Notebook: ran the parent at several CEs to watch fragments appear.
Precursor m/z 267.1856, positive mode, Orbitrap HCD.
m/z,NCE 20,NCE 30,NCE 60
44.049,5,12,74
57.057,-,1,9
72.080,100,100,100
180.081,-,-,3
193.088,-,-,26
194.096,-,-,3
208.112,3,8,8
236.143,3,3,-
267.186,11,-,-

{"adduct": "[M+H]+", "fragments": "193.088 C14H11N+; 72.080 C4H10N+; 44.049 C2H6N+", "formula": "C18H22N2", "class": "Dibenzazepines", "smiles": "CNCCCN1c2ccccc2CCc2ccccc21", "name": "desipramine"}
